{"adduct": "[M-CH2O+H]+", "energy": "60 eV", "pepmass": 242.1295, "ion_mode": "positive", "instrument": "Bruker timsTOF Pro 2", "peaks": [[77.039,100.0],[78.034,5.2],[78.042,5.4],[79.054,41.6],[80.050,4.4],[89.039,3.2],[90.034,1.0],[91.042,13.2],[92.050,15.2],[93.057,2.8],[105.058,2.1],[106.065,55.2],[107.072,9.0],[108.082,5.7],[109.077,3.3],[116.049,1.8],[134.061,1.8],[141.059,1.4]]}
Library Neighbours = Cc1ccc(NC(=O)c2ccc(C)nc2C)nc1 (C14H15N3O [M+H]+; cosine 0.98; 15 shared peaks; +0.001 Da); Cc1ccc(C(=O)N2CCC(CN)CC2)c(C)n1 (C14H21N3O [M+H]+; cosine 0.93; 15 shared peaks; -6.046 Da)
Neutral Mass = 271.1321
Formula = C15H17N3O2
Precursor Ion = C14H16N3O+
Diagnostic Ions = 77.039 = phenyl
Name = 2-{[(2-methoxypyridin-3-yl)methyl]amino}-2-phenylacetamide
Smiles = COc1ncccc1CNC(C(N)=O)c1ccccc1
